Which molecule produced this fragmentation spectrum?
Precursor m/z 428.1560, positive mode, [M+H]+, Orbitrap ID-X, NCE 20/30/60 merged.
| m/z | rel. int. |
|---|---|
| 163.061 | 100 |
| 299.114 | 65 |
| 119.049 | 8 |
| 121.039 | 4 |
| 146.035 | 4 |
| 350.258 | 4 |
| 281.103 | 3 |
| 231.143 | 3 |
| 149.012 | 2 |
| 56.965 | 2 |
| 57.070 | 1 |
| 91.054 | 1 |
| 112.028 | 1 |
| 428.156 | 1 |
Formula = C20H21N5O6
Smiles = c1[nH]c2[nH]c(N)nc(=O)c2c1CCc1ccc(C(=O)NC(CCC(=O)O)C(=O)O)cc1
